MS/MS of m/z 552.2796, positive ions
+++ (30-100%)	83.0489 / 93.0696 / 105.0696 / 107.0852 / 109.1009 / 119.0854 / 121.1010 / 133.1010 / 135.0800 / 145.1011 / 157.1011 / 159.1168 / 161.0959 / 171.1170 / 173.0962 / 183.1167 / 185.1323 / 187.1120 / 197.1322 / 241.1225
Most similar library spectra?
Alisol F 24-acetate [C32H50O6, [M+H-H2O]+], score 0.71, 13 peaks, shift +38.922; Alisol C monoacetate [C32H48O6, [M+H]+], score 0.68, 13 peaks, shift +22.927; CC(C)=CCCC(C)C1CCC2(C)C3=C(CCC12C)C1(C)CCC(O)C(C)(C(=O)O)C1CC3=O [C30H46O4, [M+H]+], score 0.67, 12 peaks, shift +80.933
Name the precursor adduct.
[M+NH4]+
Determine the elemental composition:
C28H38O10
Write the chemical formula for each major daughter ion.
171.1170 C13H15+; 133.1010 C10H13+; 107.0852 C8H11+
Likely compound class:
Steroids and steroid derivatives / Steroid lactones
Annotation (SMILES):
C=C1CC2C3(C)C(O)CC(=O)C(C)(C)C3C(O)C(OC(C)=O)C2(C)C2C(=O)OC(C)(C(=O)OC)C(=O)C12C
Which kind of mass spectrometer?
Orbitrap ID-X
CE:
NCE 60
